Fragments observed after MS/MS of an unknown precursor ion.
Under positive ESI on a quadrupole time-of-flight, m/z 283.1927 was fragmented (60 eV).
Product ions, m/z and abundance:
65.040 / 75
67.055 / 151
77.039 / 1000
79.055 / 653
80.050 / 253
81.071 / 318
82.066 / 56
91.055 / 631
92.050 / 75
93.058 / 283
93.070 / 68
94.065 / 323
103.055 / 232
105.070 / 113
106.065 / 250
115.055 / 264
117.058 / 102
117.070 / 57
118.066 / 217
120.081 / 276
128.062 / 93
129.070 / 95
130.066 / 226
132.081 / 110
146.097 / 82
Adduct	[M+H]+
Formula	C17H22N4
Rdbe	9
Smiles	c1ccc(-n2cc(CNC3CC4(CCCC4)C3)nn2)cc1
